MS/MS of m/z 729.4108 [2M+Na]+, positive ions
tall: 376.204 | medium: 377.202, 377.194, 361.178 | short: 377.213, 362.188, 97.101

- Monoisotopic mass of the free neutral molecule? 353.2103
- Neutral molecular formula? C21H27N3O2
- Suggested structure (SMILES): COc1ccccc1NCCC(=O)N1CCN(Cc2ccccc2)CC1
- Give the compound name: 1-(4-benzylpiperazin-1-yl)-3-[(2-methoxyphenyl)amino]propan-1-one
- Which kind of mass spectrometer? Bruker timsTOF Pro 2
- Energy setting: 60 eV
- Collision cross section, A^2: 278.9
